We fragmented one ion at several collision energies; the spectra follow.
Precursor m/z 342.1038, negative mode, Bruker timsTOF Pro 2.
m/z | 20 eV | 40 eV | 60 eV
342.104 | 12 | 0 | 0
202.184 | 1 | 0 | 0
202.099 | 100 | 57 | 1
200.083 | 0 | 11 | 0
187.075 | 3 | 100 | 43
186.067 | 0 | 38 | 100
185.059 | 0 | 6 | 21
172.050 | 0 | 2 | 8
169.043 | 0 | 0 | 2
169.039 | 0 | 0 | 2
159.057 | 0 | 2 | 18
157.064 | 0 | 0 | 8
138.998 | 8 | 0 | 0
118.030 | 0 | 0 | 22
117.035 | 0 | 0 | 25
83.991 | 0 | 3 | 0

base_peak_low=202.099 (C11H12N3O-); base_peak_high=186.067 (C10H8N3O-)
adduct: [M-H]-
fragments: 202.099 C11H12N3O-; 200.083 C11H10N3O-; 186.067 C10H8N3O-
formula: C16H17N5O2S
smiles: COc1cccc(-c2cc(NC(=O)NCc3nccs3)n(C)n2)c1
name: 3-[3-(3-methoxyphenyl)-1-methyl-1H-pyrazol-5-yl]-1-[(1,3-thiazol-2-yl)methyl]urea
